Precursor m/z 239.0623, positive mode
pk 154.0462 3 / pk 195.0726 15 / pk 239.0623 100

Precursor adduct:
[M+H]+
Possible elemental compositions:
C16H11Cl (+0.4 ppm), C11H8F2N2O2 (-1.5 ppm), C14H7FN2O (+3.3 ppm), C12H12FO2P (-3.7 ppm); 9 CHNOPSFCl formulas within 5 ppm
Formula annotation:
C11H8F2N2O2
Neutral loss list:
CO2 (carbon dioxide) to 195.0726
Structure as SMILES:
Cc1c(C(=O)O)cnn1-c1ccc(F)cc1F
Which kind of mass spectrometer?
Orbitrap ID-X
Collision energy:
NCE 20%
